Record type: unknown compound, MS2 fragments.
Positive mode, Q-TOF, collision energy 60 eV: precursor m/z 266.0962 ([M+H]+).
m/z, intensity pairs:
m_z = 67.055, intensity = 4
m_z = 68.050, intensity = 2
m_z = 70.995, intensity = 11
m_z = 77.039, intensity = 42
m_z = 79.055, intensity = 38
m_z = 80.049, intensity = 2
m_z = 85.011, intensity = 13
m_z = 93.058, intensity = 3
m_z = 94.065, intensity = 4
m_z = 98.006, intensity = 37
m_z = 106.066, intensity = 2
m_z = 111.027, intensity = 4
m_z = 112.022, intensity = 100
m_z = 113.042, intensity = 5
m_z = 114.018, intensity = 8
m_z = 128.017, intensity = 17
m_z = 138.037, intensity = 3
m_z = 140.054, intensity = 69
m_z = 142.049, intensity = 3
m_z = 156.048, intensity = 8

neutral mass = 265.0885
precursor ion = C12H16N3O2S+
fragments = 156.048 C7H10NOS+, 140.054 C7H10NS+, 128.017 C5H6NOS+, 112.022 C5H6NS+, 98.006 C4H4NS+
formula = C12H15N3O2S
rdbe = 7
groups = thiazole
smiles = c12c(sc(=O)n1Cc1nc(CC)no1)CCCC2
name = 3-[(3-ethyl-1,2,4-oxadiazol-5-yl)methyl]-2,3,4,5,6,7-hexahydro-1,3-benzothiazol-2-one
